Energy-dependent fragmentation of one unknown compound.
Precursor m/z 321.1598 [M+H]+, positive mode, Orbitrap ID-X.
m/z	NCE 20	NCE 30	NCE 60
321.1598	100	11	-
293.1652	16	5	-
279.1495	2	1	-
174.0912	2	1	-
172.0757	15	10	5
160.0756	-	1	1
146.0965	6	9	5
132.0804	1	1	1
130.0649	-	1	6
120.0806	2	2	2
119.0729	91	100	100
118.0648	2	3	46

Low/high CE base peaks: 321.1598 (C20H21N2O2+) / 119.0729 (C8H9N+).
Q: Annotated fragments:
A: 293.1652 C19H21N2O+; 172.0757 C11H10NO+; 119.0729 C8H9N+; 118.0648 C8H8N+
Q: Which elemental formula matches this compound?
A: C20H20N2O2
Q: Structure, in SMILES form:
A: CCc1ccccc1N1C(=O)CC(N2CCc3ccccc32)C1=O
